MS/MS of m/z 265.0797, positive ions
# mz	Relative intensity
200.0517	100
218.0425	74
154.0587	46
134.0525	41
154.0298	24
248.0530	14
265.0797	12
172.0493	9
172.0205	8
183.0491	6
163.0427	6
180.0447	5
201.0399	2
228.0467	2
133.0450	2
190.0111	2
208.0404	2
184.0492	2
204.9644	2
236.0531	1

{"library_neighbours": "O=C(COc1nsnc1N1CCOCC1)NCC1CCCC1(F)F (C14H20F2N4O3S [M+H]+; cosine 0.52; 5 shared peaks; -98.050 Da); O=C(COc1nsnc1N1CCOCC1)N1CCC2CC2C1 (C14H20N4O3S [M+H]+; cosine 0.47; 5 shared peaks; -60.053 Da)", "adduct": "[M+H]+", "candidate_formulas": "C10H11F3N2O3 (+0.9 ppm), C16H12N2S (+1.2 ppm), C6H10F2N8S (+2.7 ppm); 15 CHNOPSFCl formulas within 5 ppm", "formula": "C10H11F3N2O3", "rdbe": "5", "groups": "alcohol; primary amine; nitro; benzene ring; aryl fluoride", "smiles": "CC(N)(c1cc([N+](=O)[O-])ccc1F)C(F)(F)CO", "instrument": "Orbitrap ID-X", "collision_energy": "NCE 30%"}
